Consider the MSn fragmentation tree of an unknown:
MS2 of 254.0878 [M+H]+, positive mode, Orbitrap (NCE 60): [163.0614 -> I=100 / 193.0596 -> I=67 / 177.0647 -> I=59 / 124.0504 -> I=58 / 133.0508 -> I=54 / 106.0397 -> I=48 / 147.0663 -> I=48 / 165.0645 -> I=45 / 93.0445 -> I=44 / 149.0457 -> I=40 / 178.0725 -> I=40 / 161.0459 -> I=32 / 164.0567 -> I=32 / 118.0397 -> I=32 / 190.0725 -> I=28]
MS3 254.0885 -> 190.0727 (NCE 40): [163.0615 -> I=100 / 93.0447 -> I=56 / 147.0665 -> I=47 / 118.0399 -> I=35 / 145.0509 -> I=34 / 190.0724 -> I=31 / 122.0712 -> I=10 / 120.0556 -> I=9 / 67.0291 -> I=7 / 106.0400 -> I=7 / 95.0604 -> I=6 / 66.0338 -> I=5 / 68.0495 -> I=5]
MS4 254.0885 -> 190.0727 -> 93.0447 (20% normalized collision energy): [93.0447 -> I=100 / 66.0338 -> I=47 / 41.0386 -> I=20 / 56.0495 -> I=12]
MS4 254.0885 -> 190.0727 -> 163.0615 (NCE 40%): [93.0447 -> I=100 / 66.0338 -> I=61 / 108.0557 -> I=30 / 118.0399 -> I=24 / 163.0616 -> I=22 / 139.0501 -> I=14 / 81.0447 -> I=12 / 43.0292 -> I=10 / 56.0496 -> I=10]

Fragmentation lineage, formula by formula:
C9H12N5O4+ -(CH4O3)-> C8H8N5O+ -(CHN)-> C7H7N4O+
1. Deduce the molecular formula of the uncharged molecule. C9H11N5O4
2. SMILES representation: Nc1nc(=O)c2nc(C(O)C(O)CO)cnc2[nH]1
3. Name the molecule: neopterin
